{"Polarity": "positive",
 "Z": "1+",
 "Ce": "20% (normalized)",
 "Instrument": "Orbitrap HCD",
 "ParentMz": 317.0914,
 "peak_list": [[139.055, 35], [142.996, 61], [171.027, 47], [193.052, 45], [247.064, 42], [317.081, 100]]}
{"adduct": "[M+H]+", "formula": "C14H13ClN6O", "precursor_ion": "C14H14ClN6O+", "smiles": "O=C(CCn1cnnn1)Nc1cc(-n2cccc2)ccc1Cl"}
